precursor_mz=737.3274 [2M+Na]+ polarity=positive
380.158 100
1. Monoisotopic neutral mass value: 357.1689
2. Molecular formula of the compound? C19H23N3O4
3. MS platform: Bruker timsTOF Pro 2
4. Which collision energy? 20 eV
5. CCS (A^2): 260.4
